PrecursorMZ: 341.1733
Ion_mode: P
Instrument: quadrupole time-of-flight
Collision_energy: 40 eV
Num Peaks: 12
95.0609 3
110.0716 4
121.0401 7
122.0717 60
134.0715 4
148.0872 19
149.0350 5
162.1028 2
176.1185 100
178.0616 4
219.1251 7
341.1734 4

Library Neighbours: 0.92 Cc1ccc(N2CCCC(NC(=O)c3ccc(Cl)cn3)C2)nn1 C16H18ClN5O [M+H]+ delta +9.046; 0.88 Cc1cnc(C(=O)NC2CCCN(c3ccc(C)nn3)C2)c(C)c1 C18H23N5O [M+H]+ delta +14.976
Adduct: [M+H]+
Candidate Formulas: C11H22F2N6O4 (-3.0 ppm), C19H26F2OS (-3.6 ppm), C17H20N6O2 (+3.7 ppm), C9H25ClN10S (-3.7 ppm), C16H24N2O6 (+7.6 ppm); 45 CHNOPSFCl formulas within 10 ppm
Formula: C17H20N6O2
Smiles: Cc1ccc(NCC2CCCN2C(=O)c2ccc(C(N)=O)cn2)nn1
